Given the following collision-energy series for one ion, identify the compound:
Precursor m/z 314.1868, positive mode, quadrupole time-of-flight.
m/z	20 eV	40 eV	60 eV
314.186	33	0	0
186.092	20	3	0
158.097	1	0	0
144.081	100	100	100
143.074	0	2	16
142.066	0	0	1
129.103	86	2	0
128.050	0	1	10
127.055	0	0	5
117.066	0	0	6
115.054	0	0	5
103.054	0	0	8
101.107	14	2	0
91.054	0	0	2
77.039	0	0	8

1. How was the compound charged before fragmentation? [M+H]+
2. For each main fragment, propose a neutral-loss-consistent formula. 186.092 C12H12NO+; 144.081 C10H10N+; 143.074 C10H9N+; 129.103 C6H13N2O+; 101.107 C5H13N2+
3. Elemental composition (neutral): C18H23N3O2
4. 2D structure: CN1CCCN(C(=O)CCc2cn(C)c3ccccc23)CC1=O
